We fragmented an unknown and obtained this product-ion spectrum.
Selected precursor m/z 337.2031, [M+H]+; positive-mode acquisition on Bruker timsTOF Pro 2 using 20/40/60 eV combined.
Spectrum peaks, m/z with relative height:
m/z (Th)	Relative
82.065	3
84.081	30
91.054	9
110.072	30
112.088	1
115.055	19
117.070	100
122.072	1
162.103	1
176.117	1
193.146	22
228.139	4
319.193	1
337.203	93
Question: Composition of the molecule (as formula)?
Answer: C20H24N4O
Question: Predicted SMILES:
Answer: CN(c1cccnn1)C1CCN(C(=O)C2CCc3ccccc32)CC1
